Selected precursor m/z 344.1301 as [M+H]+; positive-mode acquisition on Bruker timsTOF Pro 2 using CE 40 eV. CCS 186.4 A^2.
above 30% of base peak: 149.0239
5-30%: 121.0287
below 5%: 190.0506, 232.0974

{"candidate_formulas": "C16H19F2NO5 (-0.9 ppm), C19H18FNO4 (+2.4 ppm), C9H17ClF3N9 (-5.6 ppm), C16H22FNO4S (-7.4 ppm), C17H17F4NO2 (+9.6 ppm); 65 CHNOPSFCl formulas within 10 ppm", "formula": "C19H18FNO4", "fragments": "149.0239 C8H5O3+, 121.0287 C7H5O2+", "smiles": "O=C(O)c1cccc(C(=O)N2CCC(Oc3ccc(F)cc3)CC2)c1", "name": "3-[4-(4-fluorophenoxy)piperidine-1-carbonyl]benzoic acid"}
